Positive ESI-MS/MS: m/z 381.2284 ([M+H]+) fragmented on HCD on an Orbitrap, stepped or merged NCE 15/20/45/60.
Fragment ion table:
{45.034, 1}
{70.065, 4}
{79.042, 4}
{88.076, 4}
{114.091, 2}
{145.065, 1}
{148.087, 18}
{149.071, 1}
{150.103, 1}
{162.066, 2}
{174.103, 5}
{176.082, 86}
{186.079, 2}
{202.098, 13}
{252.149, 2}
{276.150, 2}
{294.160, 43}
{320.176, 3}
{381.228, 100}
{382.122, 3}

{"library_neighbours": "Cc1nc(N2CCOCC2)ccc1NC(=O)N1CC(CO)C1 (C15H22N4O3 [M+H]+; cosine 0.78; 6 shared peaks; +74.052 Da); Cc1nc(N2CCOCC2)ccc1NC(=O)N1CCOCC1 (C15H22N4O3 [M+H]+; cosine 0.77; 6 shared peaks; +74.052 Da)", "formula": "C22H28N4O2", "precursor_ion": "C22H29N4O2+", "rdbe": "11", "class": "Diazinanes / Piperazines", "smiles": "Cc1cccc(C2CC(=O)c3c(C)nc(N4CCN(CCO)CC4)nc3C2)c1"}
